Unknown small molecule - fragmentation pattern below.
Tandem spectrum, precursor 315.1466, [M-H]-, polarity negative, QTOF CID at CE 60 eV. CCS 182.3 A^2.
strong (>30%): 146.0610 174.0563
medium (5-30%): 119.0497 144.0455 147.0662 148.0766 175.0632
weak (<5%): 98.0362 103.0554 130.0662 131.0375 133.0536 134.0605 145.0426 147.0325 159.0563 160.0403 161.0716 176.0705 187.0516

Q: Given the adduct [M-H]-, what is the neutral mass? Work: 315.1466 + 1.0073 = 316.1539 Da.
37 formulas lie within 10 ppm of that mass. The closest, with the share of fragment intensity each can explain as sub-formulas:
C16H20N4O3 +1.1 ppm, 100%
C9H20N10OS -1.1 ppm, 100%
C10H21N8O2P +4.3 ppm, 99%
C9H17FN10O2 +5.9 ppm, 100%
C12H16N10O +9.6 ppm, 100%
Coverage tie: C16H20N4O3 and C12H16N10O. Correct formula C16H20N4O3, mass error +1.1 ppm, RDBE 9.
Here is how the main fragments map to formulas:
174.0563 C10H8NO2-, loss of C6H11N3O
148.0766 C9H10NO-, loss of C7H9N3O2
146.0610 C9H8NO-, loss of C7H11N3O2
144.0455 C9H6NO-, loss of C7H13N3O2
119.0497 C8H7O-, loss of C8H12N4O2
These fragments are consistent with 6-[1-({[3-(propan-2-yl)-1,2,4-oxadiazol-5-yl]methyl}amino)ethyl]-3,4-dihydro-2H-1,4-benzoxazin-3-one, C16H20N4O3 (CC(C)c1noc(CNC(C)c2ccc3c(c2)NC(=O)CO3)n1).
Similar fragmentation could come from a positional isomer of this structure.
